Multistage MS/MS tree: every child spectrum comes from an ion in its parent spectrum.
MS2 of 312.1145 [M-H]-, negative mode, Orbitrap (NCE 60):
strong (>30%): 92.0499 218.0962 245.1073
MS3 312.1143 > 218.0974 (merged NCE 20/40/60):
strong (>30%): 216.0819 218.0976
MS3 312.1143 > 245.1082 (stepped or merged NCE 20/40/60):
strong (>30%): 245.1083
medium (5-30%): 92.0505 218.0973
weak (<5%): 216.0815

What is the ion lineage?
C20H14N3O- -(C3HNO)-> C17H13N2-
State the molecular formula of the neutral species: C20H15N3O
Write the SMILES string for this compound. c1ccccc1-n1nc(C(=O)CC#N)c2c1-c1ccccc1CC2
